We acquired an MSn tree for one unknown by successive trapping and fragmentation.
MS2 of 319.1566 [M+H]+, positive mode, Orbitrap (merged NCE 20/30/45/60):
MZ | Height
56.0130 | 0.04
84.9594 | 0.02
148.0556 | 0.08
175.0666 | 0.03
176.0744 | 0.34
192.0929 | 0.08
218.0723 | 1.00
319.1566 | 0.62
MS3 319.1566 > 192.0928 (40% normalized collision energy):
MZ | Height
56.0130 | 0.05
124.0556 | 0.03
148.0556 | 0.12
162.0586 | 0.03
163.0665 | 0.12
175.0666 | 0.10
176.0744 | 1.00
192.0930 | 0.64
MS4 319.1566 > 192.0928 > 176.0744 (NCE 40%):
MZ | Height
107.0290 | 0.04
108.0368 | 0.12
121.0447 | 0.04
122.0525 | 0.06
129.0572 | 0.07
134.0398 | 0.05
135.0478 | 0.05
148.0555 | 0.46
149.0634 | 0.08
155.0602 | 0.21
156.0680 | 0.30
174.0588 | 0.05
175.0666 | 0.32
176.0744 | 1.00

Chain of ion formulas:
C16H20FN4O2+ -(C6H9NO2)-> C10H11FN3+ -(H2N)-> C10H9FN2+
Formula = C16H19FN4O2
Name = 1-{[3-fluoro-4-(1H-imidazol-1-yl)phenyl]methyl}-3-(3-methyloxolan-3-yl)urea
Smiles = CC1(NC(=O)NCc2ccc(-n3ccnc3)c(F)c2)CCOC1
